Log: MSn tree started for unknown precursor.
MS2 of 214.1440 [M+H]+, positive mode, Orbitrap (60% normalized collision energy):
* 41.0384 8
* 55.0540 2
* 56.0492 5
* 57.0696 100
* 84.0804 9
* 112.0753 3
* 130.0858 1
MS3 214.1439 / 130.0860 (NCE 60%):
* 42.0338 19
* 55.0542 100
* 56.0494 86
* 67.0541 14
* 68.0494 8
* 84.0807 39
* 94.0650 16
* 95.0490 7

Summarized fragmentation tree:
C11H20NO3+, minus C5H8O gives C6H12NO2+
1. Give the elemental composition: C11H19NO3
2. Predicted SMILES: CC(C)(C)C(=O)N1CCC(C(=O)O)CC1
